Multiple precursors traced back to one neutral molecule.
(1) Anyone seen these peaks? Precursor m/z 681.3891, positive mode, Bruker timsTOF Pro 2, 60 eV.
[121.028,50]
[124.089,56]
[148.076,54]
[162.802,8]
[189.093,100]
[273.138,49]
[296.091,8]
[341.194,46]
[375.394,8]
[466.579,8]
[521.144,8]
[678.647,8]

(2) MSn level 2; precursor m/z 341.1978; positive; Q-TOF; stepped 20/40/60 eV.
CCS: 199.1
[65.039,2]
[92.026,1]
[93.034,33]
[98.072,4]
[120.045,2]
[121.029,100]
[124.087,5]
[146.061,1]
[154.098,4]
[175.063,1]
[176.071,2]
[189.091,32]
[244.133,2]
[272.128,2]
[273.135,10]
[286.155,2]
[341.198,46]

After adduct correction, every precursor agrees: 340.1909 from 681.3891 as [2M+H]+; 340.1905 from 341.1978 as [M+H]+.
FORMULA	C19H24N4O2
FRAGMENTS	from the [M+H]+ precursor, 273.135 C14H17N4O2+, 189.091 C12H13O2+, 124.087 C6H10N3+, 121.029 C7H5O2+, 93.034 C6H5O+
SMILES	CC(C)=CCOc1cccc(C(=O)N2CC(n3nc(C)nc3C)C2)c1
NAME	3,5-dimethyl-1-(1-{3-[(3-methylbut-2-en-1-yl)oxy]benzoyl}azetidin-3-yl)-1H-1,2,4-triazole
